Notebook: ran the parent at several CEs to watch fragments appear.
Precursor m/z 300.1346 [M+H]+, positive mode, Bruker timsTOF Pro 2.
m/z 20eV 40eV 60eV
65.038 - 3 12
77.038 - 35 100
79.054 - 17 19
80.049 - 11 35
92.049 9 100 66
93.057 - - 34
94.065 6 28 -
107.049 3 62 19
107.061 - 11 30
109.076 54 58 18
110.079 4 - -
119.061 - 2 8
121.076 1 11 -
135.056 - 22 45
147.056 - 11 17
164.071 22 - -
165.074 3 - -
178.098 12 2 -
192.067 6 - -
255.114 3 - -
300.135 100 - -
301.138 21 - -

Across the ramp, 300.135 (C16H18N3O3+) is the base peak at the low end and 77.038 (C6H5+) at the high end.
Which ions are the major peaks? 178.098 C9H12N3O+; 164.071 C9H10NO2+; 147.056 C8H7N2O+; 135.056 C7H7N2O+; 121.076 C7H9N2+; 109.076 C6H9N2+; 107.061 C6H7N2+; 107.049 C7H7O+. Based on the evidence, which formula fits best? C16H17N3O3. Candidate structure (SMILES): O=C(CNC(=O)COc1ccccc1)NCc1cccnc1.
